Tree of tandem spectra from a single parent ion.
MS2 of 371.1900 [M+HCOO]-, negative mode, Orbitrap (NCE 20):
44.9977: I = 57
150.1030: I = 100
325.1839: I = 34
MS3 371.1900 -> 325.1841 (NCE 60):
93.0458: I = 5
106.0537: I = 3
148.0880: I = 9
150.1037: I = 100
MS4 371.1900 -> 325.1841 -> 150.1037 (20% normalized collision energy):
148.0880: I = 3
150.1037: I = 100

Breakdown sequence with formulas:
C17H25F2N4O3- -(CH2O2)-> C16H23F2N4O- -(C8H11F2NO)-> C8H12N3-
- Formula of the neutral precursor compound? C16H24F2N4O
- Report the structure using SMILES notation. O=C(NCC1CCCCC1(F)F)N1CCC(c2cnc[nH]2)CC1
